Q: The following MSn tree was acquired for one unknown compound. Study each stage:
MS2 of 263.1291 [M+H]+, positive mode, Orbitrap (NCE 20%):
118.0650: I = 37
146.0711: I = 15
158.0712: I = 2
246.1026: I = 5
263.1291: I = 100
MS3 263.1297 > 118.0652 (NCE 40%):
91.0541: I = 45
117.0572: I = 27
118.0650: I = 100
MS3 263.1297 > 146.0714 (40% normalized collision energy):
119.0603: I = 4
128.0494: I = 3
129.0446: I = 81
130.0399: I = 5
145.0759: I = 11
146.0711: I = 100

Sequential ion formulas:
C16H15N4+ -(C8H7N3)-> C8H8N+
C16H15N4+ -(C8H7N)-> C8H8N3+
FORMULA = C16H14N4
SMILES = c1cncc(C2CC2Nc2ncnc3ccccc23)c1
